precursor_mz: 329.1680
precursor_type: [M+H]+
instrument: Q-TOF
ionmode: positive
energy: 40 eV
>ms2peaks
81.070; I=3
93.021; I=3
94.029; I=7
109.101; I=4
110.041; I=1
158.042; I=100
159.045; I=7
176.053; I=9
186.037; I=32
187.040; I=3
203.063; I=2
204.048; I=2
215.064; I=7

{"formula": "C16H22F2N2O3", "smiles": "CC1CC(CCNC(=O)c2cccc(OCC(F)F)n2)CCO1"}
